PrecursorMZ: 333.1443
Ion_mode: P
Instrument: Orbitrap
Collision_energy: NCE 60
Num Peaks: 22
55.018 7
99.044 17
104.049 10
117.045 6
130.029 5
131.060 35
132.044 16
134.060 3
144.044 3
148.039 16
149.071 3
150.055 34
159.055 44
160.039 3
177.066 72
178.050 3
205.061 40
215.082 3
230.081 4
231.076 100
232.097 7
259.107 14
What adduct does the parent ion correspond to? [M+H]+. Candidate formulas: C17H20N2O5 (-0.6 ppm), C13H24F3O4P (+1.8 ppm), C11H26Cl2N4O3 (-3.5 ppm), C14H21FN2O6 (-4.0 ppm); 29 CHNOPSFCl formulas within 5 ppm. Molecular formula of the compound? C17H20N2O5. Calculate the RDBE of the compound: 9. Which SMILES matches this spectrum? CCOC(=O)C(CC)c1cc2n(c(=O)c1C#N)CCC21OCCO1.
